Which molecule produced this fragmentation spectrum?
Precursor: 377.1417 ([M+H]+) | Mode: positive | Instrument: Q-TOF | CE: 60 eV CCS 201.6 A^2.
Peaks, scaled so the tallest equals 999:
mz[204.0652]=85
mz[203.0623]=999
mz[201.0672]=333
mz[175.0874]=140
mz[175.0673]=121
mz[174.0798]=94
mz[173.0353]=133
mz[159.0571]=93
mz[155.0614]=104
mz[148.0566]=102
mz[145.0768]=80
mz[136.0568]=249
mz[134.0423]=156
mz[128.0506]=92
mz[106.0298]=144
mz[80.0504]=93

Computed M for [M+H]+: 377.1417 - 1.0073 = 376.1344
Of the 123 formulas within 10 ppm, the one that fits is C21H17FN4O2 (+2.3 ppm, RDBE 15).
Identify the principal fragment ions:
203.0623 C11H8FN2O+, loss of C10H10N2O
201.0672 C11H9N2O2+, loss of C10H9FN2
175.0673 C10H8FN2+, loss of C11H10N2O2
173.0353 C9H5N2O2+, loss of C12H13FN2
Record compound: N-(2-cyclopropyl-1,3-benzoxazol-6-yl)-1-(2-fluorophenyl)-5-methyl-1H-pyrazole-4-carboxamide [C21H17FN4O2] Cc1c(C(=O)Nc2ccc3nc(C4CC4)oc3c2)cnn1-c1ccccc1F
